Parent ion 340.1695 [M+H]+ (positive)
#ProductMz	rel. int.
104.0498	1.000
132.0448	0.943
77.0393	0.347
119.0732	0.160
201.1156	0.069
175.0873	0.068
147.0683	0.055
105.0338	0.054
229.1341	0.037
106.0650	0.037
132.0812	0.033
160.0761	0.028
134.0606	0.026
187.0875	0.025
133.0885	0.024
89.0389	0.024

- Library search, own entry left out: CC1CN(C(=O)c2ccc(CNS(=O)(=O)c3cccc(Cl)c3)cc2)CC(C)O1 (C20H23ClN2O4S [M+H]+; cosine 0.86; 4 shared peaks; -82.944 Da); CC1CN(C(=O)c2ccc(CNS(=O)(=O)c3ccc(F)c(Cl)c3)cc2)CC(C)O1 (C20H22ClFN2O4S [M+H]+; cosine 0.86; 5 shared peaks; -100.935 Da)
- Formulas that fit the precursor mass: C16H25N3O3S (+1.7 ppm), C9H19F6N7 (+4.7 ppm), C14H22FN7S (-5.7 ppm); 41 CHNOPSFCl formulas within 10 ppm
- Formula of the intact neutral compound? C16H25N3O3S
- Annotated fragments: 201.1156 C13H15NO+; 175.0873 C10H11N2O+; 147.0683 C9H9NO+; 132.0448 C8H6NO+; 119.0732 C8H9N+; 105.0338 C7H5O+; 104.0498 C7H6N+; 77.0393 C6H5+
- Hallmark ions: 105.0338 = benzoyl, 77.0393 = phenyl
- Identify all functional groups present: amide, secondary amine, sulfonamide, benzene ring, piperazine
- Canonical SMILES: CCS(=O)(=O)NCc1ccc(C(=O)N2CCNC(C)(C)C2)cc1
- Instrument: Bruker timsTOF Pro 2
- Collision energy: 60 eV
- Collision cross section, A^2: 184.2
